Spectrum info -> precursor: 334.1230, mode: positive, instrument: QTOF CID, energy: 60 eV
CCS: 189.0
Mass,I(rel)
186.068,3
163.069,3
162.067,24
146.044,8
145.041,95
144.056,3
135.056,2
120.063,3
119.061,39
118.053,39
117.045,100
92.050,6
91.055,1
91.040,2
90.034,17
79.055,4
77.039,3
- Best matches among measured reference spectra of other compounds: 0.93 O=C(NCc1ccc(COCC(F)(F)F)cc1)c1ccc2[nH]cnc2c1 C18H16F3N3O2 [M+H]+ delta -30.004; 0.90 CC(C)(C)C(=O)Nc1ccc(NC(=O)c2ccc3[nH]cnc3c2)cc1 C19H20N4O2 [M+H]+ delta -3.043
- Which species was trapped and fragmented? [M+H]+
- Possible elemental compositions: C16H19N3O3S (+3.0 ppm), C13H23ClF3NOS (+4.9 ppm), C13H15N7O4 (-8.5 ppm); 68 CHNOPSFCl formulas within 10 ppm
- Which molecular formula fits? C16H19N3O3S
- Major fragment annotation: 162.067 C8H8N3O+; 144.056 C8H6N3+; 119.061 C7H7N2+; 117.045 C7H5N2+; 79.055 C6H7+
- Present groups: amide, sulfone, benzene ring, imidazole
- Propose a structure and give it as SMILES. O=C(NC1CCS(=O)(=O)C2(CCC2)C1)c1ccc2[nH]cnc2c1
